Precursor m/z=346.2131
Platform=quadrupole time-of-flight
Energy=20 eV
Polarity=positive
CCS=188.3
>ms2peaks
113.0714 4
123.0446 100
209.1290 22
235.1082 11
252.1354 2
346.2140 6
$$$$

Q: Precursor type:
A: [M+H]+
Q: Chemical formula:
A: C19H27N3O3
Q: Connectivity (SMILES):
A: Cc1cc(C(=O)N2CCN(C(=O)NC3CC3C3CCC3)CC2)c(C)o1
Q: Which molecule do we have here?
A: rac-N-[(1R,2S)-2-cyclobutylcyclopropyl]-4-(2,5-dimethylfuran-3-carbonyl)piperazine-1-carboxamide
